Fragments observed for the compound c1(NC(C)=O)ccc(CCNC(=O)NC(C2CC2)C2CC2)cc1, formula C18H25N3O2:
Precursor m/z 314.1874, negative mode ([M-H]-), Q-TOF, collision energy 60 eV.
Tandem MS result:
104.0497 10 C7H6N-
106.0668 3 C7H8N-
118.0647 4 C8H8N-
132.0456 64 C8H6NO-
135.0925 52 C8H11N2-
147.0688 100 C9H9NO-
160.0799 4
177.1057 4
